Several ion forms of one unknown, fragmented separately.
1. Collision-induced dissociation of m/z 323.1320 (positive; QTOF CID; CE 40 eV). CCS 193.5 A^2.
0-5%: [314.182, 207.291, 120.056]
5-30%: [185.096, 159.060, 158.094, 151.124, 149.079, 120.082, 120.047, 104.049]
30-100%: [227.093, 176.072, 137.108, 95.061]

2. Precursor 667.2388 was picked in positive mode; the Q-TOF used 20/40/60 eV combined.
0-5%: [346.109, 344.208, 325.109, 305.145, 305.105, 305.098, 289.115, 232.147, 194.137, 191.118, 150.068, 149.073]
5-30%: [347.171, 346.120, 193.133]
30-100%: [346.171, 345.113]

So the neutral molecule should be 322.1247 from 323.1320 as [M+H]+; 322.1248 from 667.2388 as [2M+Na]+.
Formula: C15H16F2N4O2
Fragments: from the [M+H]+ precursor, 227.093 C12H11N4O+, 176.072 C10H10NO2+, 104.049 C7H6N+, 95.061 C5H7N2+
Smiles: CCC(=O)Nc1cccc(C(=O)Nc2c(C(F)F)n[nH]c2C)c1
Name: N-[3-(difluoromethyl)-5-methyl-1H-pyrazol-4-yl]-3-propanamidobenzamide
